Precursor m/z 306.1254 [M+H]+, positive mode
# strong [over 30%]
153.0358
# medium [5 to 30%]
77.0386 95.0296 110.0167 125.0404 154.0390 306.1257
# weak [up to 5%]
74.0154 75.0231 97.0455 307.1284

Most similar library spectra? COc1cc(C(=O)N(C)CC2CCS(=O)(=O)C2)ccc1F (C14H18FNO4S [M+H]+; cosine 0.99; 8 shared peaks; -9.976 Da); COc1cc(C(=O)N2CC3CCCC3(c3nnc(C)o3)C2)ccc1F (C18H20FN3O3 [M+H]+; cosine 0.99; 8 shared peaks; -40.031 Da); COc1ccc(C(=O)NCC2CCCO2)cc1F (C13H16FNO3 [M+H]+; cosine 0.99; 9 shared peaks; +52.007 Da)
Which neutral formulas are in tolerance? C16H20NO3P (+0.1 ppm), C15H16FN3O3 (+1.8 ppm), C11H20F4NO2P (+4.4 ppm), C8H13F2N9O2 (+6.9 ppm); 41 CHNOPSFCl formulas within 10 ppm
Suggest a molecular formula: C15H16FN3O3
Interpreted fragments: 153.0358 C8H6FO2+; 125.0404 C7H6FO+; 95.0296 C6H4F+; 77.0386 C6H5+
Motif-indicating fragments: 77.0386 = phenyl
Canonical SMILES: COc1cc(C(=O)N2CCC(c3nc(C)no3)C2)ccc1F
MS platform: Bruker timsTOF Pro 2
Collision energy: stepped 20/40/60 eV
CCS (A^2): 169.2
